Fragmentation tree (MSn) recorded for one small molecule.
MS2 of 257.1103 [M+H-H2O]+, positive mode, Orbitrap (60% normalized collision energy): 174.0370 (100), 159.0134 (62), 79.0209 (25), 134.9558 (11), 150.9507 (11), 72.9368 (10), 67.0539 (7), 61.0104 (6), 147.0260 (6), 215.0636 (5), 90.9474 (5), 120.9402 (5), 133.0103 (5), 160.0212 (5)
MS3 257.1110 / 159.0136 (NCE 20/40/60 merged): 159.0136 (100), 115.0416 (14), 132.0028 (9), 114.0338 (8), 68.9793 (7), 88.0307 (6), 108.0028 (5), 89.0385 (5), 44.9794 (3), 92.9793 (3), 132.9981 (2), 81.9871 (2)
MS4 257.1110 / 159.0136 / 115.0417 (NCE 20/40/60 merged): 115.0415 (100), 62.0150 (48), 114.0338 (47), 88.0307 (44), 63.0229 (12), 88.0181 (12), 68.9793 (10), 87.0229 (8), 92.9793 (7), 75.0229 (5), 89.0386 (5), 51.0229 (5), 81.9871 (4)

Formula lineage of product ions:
C15H17N2S+, minus C6H12N gives C9H5NS+, minus CS gives C8H5N+
Molecular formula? C15H18N2OS. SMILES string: c1cccc2cc(C(=O)N(C)C(CN)C3CC3)sc12.
